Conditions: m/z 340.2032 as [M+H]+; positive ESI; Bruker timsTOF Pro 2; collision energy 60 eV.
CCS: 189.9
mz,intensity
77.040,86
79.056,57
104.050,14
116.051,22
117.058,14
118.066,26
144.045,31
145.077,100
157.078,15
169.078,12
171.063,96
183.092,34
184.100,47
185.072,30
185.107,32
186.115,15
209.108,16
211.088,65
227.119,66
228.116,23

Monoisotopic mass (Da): 339.1947
Precursor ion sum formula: C20H26N3O2+
Peak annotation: 227.119 C14H15N2O+; 211.088 C13H11N2O+; 185.107 C12H13N2+; 184.100 C12H12N2+; 183.092 C12H11N2+; 145.077 C9H9N2+; 79.056 C6H7+; 77.040 C6H5+
What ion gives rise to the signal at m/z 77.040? C6H5+
What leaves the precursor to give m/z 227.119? C6H11NO
Identify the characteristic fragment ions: 77.040 = phenyl
What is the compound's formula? C20H25N3O2
Sum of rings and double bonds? 10
Which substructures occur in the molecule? amide, alcohol, benzene ring, pyrazole
Give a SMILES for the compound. CC(C)(C)c1nn(-c2ccccc2)cc1C(=O)NC1C=CC(CO)C1
